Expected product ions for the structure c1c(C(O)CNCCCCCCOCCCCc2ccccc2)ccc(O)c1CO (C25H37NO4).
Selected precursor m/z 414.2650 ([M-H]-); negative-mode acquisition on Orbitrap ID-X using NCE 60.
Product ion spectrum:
93.0341, 202 "C6H5O-"
106.0419, 556 "C7H6O-"
133.0530, 501 "C8H7NO-"
160.0397, 167
161.0478, 146
163.0634, 366 "C9H9NO2-"
366.2425, 999 "C24H32NO2-"
